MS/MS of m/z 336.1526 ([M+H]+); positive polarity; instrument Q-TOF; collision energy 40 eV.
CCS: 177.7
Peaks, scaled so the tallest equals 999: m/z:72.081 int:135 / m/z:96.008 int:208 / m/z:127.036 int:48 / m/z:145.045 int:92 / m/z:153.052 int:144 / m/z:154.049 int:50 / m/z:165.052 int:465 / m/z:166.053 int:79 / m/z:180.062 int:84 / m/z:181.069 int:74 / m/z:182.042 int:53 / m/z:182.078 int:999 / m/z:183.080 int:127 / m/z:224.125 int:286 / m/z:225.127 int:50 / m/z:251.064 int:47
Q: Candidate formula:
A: C17H19F2N3O2
Q: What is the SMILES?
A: CC(C)N1CCC(NC(=O)c2ccon2)C1c1ccc(F)c(F)c1
